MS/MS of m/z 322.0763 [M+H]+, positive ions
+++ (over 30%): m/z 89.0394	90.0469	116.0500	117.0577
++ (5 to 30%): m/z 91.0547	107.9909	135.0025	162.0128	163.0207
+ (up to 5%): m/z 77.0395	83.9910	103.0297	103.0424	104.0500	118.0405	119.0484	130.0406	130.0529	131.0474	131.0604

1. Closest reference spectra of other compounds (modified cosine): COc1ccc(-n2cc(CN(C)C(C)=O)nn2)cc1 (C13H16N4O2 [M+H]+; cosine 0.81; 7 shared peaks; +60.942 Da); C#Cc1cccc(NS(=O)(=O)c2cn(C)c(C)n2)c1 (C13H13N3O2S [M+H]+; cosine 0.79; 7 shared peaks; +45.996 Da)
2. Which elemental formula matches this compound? C16H11N5OS
3. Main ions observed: 162.0128 C7H4N3S+, 130.0406 C7H4N3+, 91.0547 C7H7+, 90.0469 C7H6+, 89.0394 C7H5+, 77.0395 C6H5+
4. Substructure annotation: benzene ring, pyridine
5. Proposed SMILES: Cc1ccccc1-c1nnc(Sc2ccc3nccnc3n2)o1
6. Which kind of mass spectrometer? Bruker timsTOF Pro 2
7. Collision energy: 60 eV
8. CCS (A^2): 171.2
